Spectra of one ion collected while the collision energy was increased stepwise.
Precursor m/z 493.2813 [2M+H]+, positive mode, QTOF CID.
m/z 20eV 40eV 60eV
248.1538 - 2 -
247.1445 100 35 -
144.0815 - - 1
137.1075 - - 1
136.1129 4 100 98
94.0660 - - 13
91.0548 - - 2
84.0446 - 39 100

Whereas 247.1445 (C14H19N2O2+) is the most intense fragment under gentle conditions, 84.0446 (C4H6NO+) prevails under harsh ones.
Proposed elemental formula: C14H18N2O2. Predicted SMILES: CC(C)c1cccc(NC(=O)C2CCC(=O)N2)c1.
